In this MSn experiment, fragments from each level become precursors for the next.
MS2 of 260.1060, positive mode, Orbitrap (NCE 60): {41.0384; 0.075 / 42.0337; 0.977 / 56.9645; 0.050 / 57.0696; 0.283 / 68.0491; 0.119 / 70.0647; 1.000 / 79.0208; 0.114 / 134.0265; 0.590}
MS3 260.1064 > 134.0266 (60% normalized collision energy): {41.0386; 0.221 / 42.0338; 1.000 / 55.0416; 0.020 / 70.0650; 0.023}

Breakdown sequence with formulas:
C10H18N3O3S+ -(C6H10N2O)-> C4H8NO2S+
{"adduct": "[M+H]+", "formula": "C10H17N3O3S", "smiles": "CC(C)(C)c1nc(CN2CCCS2(=O)=O)no1"}
